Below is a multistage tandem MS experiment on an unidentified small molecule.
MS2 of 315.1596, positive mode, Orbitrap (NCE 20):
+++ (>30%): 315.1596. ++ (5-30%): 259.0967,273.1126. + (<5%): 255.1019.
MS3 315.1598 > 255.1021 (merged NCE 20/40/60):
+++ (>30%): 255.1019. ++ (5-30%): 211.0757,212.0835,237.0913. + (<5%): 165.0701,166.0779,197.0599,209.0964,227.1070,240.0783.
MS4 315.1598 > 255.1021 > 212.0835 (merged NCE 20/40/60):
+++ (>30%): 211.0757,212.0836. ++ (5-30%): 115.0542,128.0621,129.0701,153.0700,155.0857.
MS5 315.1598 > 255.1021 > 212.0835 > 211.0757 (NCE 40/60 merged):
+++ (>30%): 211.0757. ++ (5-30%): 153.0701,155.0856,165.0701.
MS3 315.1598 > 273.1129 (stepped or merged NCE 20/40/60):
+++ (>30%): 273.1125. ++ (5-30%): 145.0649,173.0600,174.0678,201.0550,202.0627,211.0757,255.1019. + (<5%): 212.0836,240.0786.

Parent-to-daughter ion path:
C19H23O4+ -(C3H8O)-> C16H15O3+ -(C2H3O)-> C14H12O2+ -(H)-> C14H11O2+
C19H23O4+ -(C3H6)-> C16H17O4+
Adduct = [M+H]+
Formula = C19H22O4
Smiles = C=CC(C)(C)c1cc2cc3c(cc2oc1=O)OC(C(C)(C)O)C3
Name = Rutamarin alcohol
